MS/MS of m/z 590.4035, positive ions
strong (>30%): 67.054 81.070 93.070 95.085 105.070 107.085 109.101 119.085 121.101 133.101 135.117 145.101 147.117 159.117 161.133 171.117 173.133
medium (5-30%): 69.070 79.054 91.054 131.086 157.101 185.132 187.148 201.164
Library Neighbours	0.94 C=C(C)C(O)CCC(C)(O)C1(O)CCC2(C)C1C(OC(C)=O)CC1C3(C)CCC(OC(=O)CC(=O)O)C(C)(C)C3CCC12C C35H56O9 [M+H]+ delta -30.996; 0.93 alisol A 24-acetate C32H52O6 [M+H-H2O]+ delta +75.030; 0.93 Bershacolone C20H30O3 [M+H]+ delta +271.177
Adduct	[M+NH4]+
Neutral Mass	572.3713
Candidate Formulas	C35H53FO3S (-0.5 ppm), C34H52O7 (-2.8 ppm), C27H52ClF3N4O3 (+2.9 ppm), C33H53ClN4S (+3.0 ppm), C32H55Cl2FN2O (+3.7 ppm); 90 CHNOPSFCl formulas within 5 ppm
Formula	C34H52O7
Precursor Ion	C34H56NO7+
Rdbe	9
Class	Triterpenoids
Smiles	C=C(CCC(C)C1CCC2(C)C3=C(CC(O)C12C)C1(C)CCC(OC(=O)CC(=O)O)C(C)(C)C1CC3)C(C)C(=O)O
Reported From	Piptoporus betulinus
Instrument	Orbitrap ID-X
Collision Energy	60% (normalized)
